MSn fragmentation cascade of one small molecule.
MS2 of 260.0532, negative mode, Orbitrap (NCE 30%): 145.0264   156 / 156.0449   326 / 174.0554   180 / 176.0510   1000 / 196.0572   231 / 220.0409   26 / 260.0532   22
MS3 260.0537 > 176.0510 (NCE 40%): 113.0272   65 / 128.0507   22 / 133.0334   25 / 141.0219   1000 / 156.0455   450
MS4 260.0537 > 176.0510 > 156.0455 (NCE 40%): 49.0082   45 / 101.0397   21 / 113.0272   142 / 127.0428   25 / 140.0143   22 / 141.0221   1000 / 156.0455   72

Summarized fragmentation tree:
C11H9F3NO3- -(CH2F2O2)-> C10H7FNO- -(FH)-> C10H6NO-
ADDUCT	[M-H]-
FORMULA	C11H10F3NO3
SMILES	CN(CC(=O)O)C(=O)c1cccc(C(F)(F)F)c1
NAME	2-{N-methyl-1-[3-(trifluoromethyl)phenyl]formamido}acetic acid
